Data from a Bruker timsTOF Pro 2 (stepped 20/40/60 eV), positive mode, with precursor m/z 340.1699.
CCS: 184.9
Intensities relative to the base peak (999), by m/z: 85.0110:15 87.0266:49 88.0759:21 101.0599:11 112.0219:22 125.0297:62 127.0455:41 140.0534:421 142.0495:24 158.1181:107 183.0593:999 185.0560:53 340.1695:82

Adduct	[M+H]+
Formula	C16H25N3O3S
Rdbe	6
Groups	urea, morpholine, thiazole
Smiles	CCc1cnc(CCNC(=O)N2CC(C)OC3(CCOC3)C2)s1
